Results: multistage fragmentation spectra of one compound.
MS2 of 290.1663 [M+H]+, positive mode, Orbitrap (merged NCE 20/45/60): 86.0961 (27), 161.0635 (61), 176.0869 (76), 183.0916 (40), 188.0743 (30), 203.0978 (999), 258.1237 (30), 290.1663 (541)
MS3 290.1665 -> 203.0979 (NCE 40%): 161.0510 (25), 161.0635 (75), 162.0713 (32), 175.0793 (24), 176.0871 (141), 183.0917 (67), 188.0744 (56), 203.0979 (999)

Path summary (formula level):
C16H21FN3O+ -(C4H9NO)-> C12H12FN2+
1. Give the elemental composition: C16H20FN3O
2. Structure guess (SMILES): N(C)(CC)C(=O)C(C)Nc1cc(C)nc2ccc(F)cc12
